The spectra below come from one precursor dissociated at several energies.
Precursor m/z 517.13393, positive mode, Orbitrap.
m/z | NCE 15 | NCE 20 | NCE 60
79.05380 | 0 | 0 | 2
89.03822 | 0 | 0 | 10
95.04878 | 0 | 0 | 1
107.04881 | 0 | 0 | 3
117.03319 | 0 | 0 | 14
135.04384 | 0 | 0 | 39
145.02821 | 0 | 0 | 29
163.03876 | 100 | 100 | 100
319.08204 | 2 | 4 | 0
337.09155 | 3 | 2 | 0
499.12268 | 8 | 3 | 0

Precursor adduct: [M+H]+. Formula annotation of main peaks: 163.03876 C9H7O3+; 145.02821 C9H5O2+; 135.04384 C8H7O2+; 117.03319 C8H5O+. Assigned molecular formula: C25H24O12. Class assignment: Organic oxygen compounds > Organooxygen compounds. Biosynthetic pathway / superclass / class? Shikimates and Phenylpropanoids; Phenylpropanoids (C6-C3). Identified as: 1,4-Dicaffeoylquinic acid. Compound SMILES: OC(=O)C1(OC(=O)C=Cc2ccc(O)c(O)c2)CC(O)C(OC(=O)C=Cc2ccc(O)c(O)c2)C(O)C1.
